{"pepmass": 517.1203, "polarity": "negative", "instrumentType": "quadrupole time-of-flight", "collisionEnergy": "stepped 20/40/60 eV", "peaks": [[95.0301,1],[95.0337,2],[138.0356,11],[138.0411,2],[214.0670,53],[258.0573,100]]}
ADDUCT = [2M-H]-
FORMULA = C14H10FNO3
PRECURSOR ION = C28H19F2N2O6-
FRAGMENTS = 258.0573 C14H9FNO3-, 214.0670 C13H9FNO-, 138.0356 C7H5FNO-
GROUPS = carboxylic acid; amide; benzene ring; aryl fluoride
SMILES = O=C(O)c1cccc(NC(=O)c2ccc(F)cc2)c1
NAME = 3-(4-fluorobenzamido)benzoic acid
